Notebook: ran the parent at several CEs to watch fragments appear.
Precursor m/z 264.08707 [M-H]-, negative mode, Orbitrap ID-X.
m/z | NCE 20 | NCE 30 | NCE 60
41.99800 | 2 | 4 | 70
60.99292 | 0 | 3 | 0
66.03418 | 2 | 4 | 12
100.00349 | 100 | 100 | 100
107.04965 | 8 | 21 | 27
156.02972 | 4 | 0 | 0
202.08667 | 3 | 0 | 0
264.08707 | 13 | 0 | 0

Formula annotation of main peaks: 107.04965 C7H7O-, 100.00349 C3H2NO3-, 41.99800 CNO-. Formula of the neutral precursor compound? C13H15NO5. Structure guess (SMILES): O=C(O)C1C(O)CCN1C(=O)OCc1ccccc1.
